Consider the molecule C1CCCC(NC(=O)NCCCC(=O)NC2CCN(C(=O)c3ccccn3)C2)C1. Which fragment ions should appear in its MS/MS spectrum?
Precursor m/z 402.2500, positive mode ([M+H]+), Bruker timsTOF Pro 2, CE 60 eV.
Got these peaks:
ProductMz	Relative	annotation
68.050	2.1	C4H6N+
69.034	4.3	C4H5O+
70.065	15.2	C4H8N+
78.034	100.0	C5H4N+
83.086	2.9	C6H11+
86.060	8.9	C4H8NO+
106.029	63.7	C6H4NO+
123.056	3.2	C6H7N2O+
135.056	7.5	C7H7N2O+
145.077	2.8	C9H9N2+
146.072	12.3	C8H8N3+
157.077	4.5	C10H9N2+
163.087	4.7	C9H11N2O+
175.087	17.8	C10H11N2O+
192.114	13.3	C10H14N3O+
Collision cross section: 197.4
